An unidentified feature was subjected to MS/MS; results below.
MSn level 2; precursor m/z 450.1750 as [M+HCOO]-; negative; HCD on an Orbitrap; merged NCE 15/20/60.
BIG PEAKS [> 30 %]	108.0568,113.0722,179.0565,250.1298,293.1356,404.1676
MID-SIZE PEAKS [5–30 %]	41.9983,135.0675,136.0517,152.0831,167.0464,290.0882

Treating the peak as [M+HCOO]- leaves a neutral of 450.1750 - 44.9982 = 405.1768 Da.
Within 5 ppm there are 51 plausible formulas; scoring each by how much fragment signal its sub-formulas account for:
C14H24FN7O6 -1.0 ppm, 100%
C17H23N7O5 +1.8 ppm, 100%
C20H22F3N5O -2.1 ppm, 100%
C15H25F2N7O2S +2.3 ppm, 95%
C17H31N3O4S2 +3.0 ppm, 97%
Parsimony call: C17H23N7O5 (+1.8 ppm, RDBE 10) beats C14H24FN7O6, which covers the fragments equally but needs more heteroatom kinds.
Here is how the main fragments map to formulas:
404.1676 C17H22N7O5-, loss of formic acid from the adduct (CH2O2)
167.0464 C7H7N2O3-, loss of C11H17N5O4
152.0831 C7H10N3O-, loss of C11H14N4O6
136.0517 C6H6N3O-, loss of C12H18N4O6
135.0675 C6H7N4-, loss of C12H17N3O7
113.0722 C5H9N2O-, loss of C13H15N5O6
108.0568 C5H6N3-, loss of C13H18N4O7
Structural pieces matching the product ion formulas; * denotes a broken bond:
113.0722 *N1CCCC1C(N)=O
108.0568 *NC(*)Cc1cnc[nH]1
How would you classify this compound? Amino acids, peptides, and analogues
The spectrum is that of Taltirelin, C17H23N7O5, SMILES CN1C(=O)CC(C(=O)NC(Cc2cnc[nH]2)C(=O)N2CCCC2C(N)=O)NC1=O.
Mirror-image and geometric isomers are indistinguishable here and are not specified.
